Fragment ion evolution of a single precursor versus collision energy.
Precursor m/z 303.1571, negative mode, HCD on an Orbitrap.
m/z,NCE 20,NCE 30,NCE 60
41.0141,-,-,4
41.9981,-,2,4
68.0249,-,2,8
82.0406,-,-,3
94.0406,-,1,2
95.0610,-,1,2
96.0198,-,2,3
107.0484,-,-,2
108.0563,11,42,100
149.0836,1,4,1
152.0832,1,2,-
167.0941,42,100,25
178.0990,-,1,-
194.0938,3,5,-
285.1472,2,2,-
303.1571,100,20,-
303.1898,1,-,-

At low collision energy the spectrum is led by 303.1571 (C14H19N6O2-); at high energy, 108.0563 (C5H6N3-) takes over.
Adduct	[M-H]-
Fragments	167.0941 C7H11N4O-, 108.0563 C5H6N3-
Formula	C14H20N6O2
Smiles	Cc1cc(C)n(CC(=O)NCC2CCC(c3ncn[nH]3)O2)n1
